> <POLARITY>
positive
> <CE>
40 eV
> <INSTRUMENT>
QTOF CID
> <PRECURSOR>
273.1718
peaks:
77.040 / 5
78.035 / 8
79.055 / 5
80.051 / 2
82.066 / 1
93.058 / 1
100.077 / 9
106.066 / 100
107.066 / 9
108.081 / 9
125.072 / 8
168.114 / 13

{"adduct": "[M+H]+", "neutral_mass": "272.1637", "precursor_ion": "C15H21N4O+", "fragments": "168.114 C8H14N3O+, 108.081 C7H10N+, 106.066 C7H8N+, 100.077 C5H10NO+, 78.035 C5H4N+", "diagnostic_ions": "100.077 = methylene-morpholinium", "formula": "C15H20N4O", "rdbe": "8", "groups": "tertiary amine, pyridine, morpholine, pyrazole", "smiles": "CC(c1cccnc1)N1CCOC(Cn2cccn2)C1"}
